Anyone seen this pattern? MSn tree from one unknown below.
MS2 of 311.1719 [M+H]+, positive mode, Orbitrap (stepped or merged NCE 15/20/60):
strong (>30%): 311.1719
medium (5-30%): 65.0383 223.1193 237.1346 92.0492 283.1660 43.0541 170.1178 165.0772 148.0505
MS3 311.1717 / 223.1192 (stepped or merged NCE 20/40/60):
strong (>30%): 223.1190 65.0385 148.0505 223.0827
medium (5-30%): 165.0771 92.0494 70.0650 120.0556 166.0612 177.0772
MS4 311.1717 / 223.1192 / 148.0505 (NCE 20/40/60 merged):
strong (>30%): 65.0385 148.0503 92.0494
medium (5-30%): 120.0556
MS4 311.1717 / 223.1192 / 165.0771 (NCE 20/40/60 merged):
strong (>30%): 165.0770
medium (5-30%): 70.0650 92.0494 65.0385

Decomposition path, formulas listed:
C14H23N4O4+, minus C4H8O2 gives C10H15N4O2+, minus C3H9NO gives C7H6N3O+
C14H23N4O4+, minus C4H8O2 gives C10H15N4O2+, minus C3H6O gives C7H9N4O+
- Determine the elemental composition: C14H22N4O4
- Canonical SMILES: CCCOCC(=O)N1CCCC1c1n[nH]nc1C(=O)OCC
